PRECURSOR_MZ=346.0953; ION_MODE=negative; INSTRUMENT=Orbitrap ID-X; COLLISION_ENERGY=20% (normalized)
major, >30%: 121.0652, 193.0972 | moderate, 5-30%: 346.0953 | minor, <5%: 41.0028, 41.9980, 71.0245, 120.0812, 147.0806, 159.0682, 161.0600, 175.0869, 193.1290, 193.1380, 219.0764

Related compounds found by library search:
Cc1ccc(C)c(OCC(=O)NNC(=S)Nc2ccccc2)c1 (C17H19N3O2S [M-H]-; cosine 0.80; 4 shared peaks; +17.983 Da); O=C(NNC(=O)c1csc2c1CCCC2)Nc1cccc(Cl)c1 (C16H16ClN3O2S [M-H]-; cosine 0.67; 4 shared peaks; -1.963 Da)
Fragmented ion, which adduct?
[M-H]-
Possible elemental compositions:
C17H18ClN3O3 (-3.1 ppm), C9H23FN5O2PS2 (+3.2 ppm), C18H21NO2S2 (+3.5 ppm); 38 CHNOPSFCl formulas within 5 ppm
Elemental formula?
C17H18ClN3O3
RDB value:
10
Please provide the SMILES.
Cc1cccc(OCC(=O)NNC(=O)Nc2cccc(Cl)c2)c1C
